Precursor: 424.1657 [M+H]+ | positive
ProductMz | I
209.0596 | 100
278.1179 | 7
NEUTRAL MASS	423.1583
CANDIDATE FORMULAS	C26H21N3O3 (+0.3 ppm), C10H27ClFN9O4S (+1.2 ppm), C15H32ClF2N3O2S2 (-2.0 ppm), C12H28Cl2FN7O4 (+4.8 ppm); 84 CHNOPSFCl formulas within 5 ppm
FORMULA	C26H21N3O3
FRAGMENTS	278.1179 C18H16NO2+; 209.0596 C14H9O2+
SMILES	O=C(c1ccccc1)c1ccccc1C(=O)N1CCC(Oc2cnc3ccccc3n2)C1
INSTRUMENT	Orbitrap ID-X
COLLISION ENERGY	NCE 30%
